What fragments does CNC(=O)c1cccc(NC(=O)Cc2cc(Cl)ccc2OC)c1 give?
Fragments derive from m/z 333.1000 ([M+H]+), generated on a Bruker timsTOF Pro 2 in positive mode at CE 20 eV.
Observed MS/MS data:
[151.087/1000 [C8H11N2O+] 302.058/428 [C16H13ClNO3+] 333.100/245 [C17H18ClN2O3+] 155.027/245 [C8H8ClO+] 94.066/52 [C6H8N+] 120.045/22 [C7H6NO+]]
CCS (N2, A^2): 185.3
